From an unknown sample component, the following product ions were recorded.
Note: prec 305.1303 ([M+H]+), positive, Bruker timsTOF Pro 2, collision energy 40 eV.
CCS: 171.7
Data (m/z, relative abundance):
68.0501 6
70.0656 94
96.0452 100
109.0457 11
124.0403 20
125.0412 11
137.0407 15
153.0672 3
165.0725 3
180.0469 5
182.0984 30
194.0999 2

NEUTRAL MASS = 304.1223
PRECURSOR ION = C16H18FN2O3+
FRAGMENTS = 182.0984 C10H13FNO+, 137.0407 C8H6FO+, 70.0656 C4H8N+
DIAGNOSTIC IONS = 109.0457 = fluorobenzyl; 70.0656 = pyrrolinium (proline/pyrrolidine immonium)
FORMULA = C16H17FN2O3
RDBE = 9
GROUPS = amide, benzene ring, pyrrolidine, aryl fluoride
SMILES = Cc1cc(CC(=O)N2CCC(Oc3cccc(F)c3)C2)no1
NAME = 1-[3-(3-fluorophenoxy)pyrrolidin-1-yl]-2-(5-methyl-1,2-oxazol-3-yl)ethan-1-one
